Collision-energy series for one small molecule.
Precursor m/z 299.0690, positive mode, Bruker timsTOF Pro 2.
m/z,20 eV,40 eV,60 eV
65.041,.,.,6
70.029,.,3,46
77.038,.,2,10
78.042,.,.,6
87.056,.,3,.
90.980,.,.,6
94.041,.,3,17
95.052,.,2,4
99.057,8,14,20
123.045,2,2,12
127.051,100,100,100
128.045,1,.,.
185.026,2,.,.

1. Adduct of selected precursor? [M+H]+
2. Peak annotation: 127.051 C5H7N2O2+, 99.057 C4H7N2O+, 94.041 C6H6O+, 70.029 C3H4NO+
3. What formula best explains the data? C12H14N2O5S
4. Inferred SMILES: CS(=O)(=O)c1cccc(OCC(=O)N2CCNC2=O)c1
5. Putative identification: 1-[2-(3-methanesulfonylphenoxy)acetyl]imidazolidin-2-one
